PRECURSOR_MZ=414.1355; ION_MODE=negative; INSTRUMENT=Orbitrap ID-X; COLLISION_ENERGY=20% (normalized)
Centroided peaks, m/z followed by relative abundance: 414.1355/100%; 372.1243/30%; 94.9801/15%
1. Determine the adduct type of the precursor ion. [M-H]-
2. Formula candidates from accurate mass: C18H21N7O3S (+0.3 ppm), C26H17N5O (-1.3 ppm), C13H24F3N7OS2 (-1.9 ppm), C10H25F4N7O2S2 (-4.7 ppm); 76 CHNOPSFCl formulas within 5 ppm
3. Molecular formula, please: C18H21N7O3S
4. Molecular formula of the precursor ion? C18H20N7O3S-
5. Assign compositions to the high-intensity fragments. 372.1243 C16H18N7O2S-
6. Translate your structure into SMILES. CC(=O)Nc1ccc(S(=O)(=O)N2CCN(c3cnn4c(C)nnc4c3)CC2)cc1
7. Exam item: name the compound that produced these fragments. N-{4-[(4-{3-METHYL-[1,2,4]TRIAZOLO[4,3-B]PYRIDAZIN-7-YL}PIPERAZIN-1-YL)SULFONYL]PHENYL}ACETAMIDE
